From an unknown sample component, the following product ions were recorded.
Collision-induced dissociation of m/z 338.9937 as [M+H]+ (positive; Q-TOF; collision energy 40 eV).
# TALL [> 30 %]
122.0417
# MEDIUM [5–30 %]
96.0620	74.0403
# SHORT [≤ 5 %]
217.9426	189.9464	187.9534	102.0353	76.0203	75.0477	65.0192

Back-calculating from [M+H]+, 338.9937 - 1.0073 yields a neutral mass of 337.9864 Da.
Allowing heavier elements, C11H10BrF3N2O2 fits at -4.0 ppm (RDBE 6).
Peak-by-peak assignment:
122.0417 C4H6F2NO+, loss of C7H5BrFNO
102.0353 C4H5FNO+, loss of C7H6BrF2NO
96.0620 C3H8F2N+, loss of C8H3BrFNO2
74.0403 C3H5FN+, loss of C8H6BrF2NO2
65.0192 C2H3F2+, loss of C9H8BrFN2O2
Fragment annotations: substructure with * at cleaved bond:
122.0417 *C(=O)N(C)CC(F)F
96.0620 *N(C)CC(F)F
65.0192 *CC(F)F
Note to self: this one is c1(F)ccc(Br)cc1NC(=O)C(=O)N(C)CC(F)F, C11H10BrF3N2O2.
